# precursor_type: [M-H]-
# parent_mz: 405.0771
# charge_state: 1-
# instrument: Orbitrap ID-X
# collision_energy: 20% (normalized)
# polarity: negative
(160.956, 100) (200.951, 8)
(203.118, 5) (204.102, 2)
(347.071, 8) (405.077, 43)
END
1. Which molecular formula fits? C20H20Cl2N2O3
2. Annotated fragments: 347.071 C18H17Cl2N2O-; 203.118 C12H15N2O-; 200.951 C8H3Cl2O2-; 160.956 C6H3Cl2O-
3. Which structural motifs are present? amide, benzene ring, piperidine, aryl chloride
4. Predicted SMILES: c1(C(=O)N2CCCCC2)ccc(NC(=O)COc2ccc(Cl)cc2Cl)cc1
